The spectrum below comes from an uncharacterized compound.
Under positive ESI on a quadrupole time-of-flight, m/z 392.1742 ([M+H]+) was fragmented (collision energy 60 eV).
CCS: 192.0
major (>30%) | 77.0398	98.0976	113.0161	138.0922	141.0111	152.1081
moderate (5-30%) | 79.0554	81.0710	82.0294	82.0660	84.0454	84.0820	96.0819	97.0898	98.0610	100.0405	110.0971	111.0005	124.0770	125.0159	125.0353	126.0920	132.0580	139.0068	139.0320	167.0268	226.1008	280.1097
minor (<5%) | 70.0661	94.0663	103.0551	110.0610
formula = C20H26ClN3O3
groups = amide, benzene ring, piperidine, aryl chloride
smiles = C(Oc1ccccc1Cl)C1CCCN(C(=O)CCc2nc(C(C)C)no2)C1
